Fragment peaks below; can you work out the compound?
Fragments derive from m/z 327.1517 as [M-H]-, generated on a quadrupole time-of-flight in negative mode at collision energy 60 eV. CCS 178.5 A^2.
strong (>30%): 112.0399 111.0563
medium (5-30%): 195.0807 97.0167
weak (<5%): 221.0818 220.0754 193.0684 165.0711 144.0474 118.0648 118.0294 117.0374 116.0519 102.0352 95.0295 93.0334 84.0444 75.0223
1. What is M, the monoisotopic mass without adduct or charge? 328.1587
2. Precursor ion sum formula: C19H20FN2O2-
3. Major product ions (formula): 112.0399 C5H6NO2-, 111.0563 C5H7N2O-, 97.0167 C4H3NO2-
4. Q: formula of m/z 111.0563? C5H7N2O-
5. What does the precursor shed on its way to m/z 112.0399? C14H14FN
6. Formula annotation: C19H21FN2O2
7. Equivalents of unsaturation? 10
8. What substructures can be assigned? amide; benzene ring; aryl fluoride
9. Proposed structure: CC(CC(N)=O)C(=O)NC(Cc1ccccc1)c1ccccc1F
